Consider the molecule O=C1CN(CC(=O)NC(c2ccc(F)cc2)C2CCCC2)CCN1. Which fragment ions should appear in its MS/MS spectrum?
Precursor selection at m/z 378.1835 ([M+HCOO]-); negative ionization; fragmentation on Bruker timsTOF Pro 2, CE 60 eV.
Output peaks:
92.0503:3 95.0291:78[C6H4F-] 96.0466:18 97.0390:100[C4H5N2O-] 120.0226:11 137.0431:47 149.0252:16 149.0290:12[C8H4FNO-] 150.0368:22[C8H5FNO-] 165.0536:26 166.0678:66[C9H9FNO-] 191.1247:14 216.1166:38 217.1224:19 234.1273:8 234.1321:21[C14H17FNO-]
